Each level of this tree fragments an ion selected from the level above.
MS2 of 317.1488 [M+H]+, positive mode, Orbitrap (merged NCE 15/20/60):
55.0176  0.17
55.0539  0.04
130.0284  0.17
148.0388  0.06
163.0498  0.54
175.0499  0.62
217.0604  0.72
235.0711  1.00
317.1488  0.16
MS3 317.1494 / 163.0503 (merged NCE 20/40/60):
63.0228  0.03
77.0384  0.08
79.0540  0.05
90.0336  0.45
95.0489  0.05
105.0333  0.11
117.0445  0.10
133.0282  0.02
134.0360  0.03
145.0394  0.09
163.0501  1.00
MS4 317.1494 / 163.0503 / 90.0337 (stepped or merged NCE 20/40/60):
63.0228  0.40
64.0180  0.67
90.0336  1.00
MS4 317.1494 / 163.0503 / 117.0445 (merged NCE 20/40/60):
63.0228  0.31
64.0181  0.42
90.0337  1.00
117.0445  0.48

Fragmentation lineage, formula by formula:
C17H21N2O4+, minus C9H14O2 gives C8H7N2O2+, minus CH2O2 gives C7H5N2+
{"formula": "C17H20N2O4", "smiles": "O=c1[nH]n(CCC(=O)OC2CCCCC2)c(=O)c2ccccc12", "name": "cyclohexyl 3-(1,4-dioxo-3H-phthalazin-2-yl)propanoate"}
